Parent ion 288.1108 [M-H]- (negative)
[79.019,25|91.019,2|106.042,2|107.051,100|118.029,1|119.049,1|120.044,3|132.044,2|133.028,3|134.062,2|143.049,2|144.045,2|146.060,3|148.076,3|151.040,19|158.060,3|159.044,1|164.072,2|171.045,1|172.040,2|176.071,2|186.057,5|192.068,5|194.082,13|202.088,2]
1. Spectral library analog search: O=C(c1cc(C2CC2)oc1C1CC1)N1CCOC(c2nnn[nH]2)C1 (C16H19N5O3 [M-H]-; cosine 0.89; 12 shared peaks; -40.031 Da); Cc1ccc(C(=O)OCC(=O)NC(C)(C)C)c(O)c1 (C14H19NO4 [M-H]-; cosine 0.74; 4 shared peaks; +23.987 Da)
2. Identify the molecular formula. C13H15N5O3
3. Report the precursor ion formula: C13H14N5O3-
4. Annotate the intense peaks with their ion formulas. 194.082 C10H12NO3-, 192.068 C10H10NO3-, 151.040 C8H7O3-, 107.051 C7H7O-, 79.019 C5H3O-
5. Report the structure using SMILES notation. o1ccc(C(=O)N2CCOC(c3nnn[nH]3)C2)c1C1CC1
6. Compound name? 4-(2-cyclopropylfuran-3-carbonyl)-2-(1H-1,2,3,4-tetrazol-5-yl)morpholine
7. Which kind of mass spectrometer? Bruker timsTOF Pro 2
8. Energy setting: 40 eV
9. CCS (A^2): 165.8
